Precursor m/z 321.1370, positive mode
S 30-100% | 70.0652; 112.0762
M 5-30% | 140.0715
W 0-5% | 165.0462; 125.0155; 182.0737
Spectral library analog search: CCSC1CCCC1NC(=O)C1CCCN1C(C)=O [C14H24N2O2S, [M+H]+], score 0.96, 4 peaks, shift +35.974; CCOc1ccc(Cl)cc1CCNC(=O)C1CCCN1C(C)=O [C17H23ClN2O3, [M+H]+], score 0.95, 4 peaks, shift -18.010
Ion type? [M+H]+
Neutral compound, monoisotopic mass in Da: 320.1292
Identify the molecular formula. C17H21ClN2O2
Can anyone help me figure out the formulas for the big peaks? 140.0715 C7H10NO2+; 112.0762 C6H10NO+; 70.0652 C4H8N+
What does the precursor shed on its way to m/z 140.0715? C10H12ClN
Sum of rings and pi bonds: 8
Substructures: amide, benzene ring, pyrrolidine, aryl chloride
Suggested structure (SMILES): CC(=O)N1CCCC1C(=O)N1CC(Cc2ccccc2Cl)C1
Instrument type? Bruker timsTOF Pro 2
Which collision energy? 40 eV
Collision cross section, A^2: 172.4
